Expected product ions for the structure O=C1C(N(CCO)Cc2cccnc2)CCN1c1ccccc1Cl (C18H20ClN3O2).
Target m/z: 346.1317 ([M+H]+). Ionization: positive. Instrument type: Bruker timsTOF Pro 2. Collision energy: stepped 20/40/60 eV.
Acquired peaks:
86.061 5 C4H8NO+
92.050 52 C6H6N+
94.066 39 C6H8N+
140.027 45 C7H7ClN+
179.119 32 C10H15N2O+
237.080 9 C12H14ClN2O+
253.075 39 C12H14ClN2O2+
346.133 100 C18H21ClN3O2+
Ion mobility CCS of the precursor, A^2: 178.9
